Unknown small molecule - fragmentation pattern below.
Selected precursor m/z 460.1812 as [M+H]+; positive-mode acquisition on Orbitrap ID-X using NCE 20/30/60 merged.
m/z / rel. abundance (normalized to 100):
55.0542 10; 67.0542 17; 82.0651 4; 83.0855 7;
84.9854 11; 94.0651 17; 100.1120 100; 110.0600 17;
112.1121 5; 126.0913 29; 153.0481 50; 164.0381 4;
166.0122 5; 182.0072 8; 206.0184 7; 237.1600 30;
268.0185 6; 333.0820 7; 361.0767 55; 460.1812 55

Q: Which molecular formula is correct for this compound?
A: C22H26FN5O3S
Q: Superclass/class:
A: Benzene and substituted derivatives / Anilides
Q: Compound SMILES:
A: CC1CCN(C(=O)C2CCCN(C(=O)c3nnc(C(=O)Nc4ccc(F)cc4)s3)C2)CC1
Q: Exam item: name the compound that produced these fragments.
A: N-(4-fluorophenyl)-5-[3-(4-methylpiperidine-1-carbonyl)piperidine-1-carbonyl]-1,3,4-thiadiazole-2-carboxamide
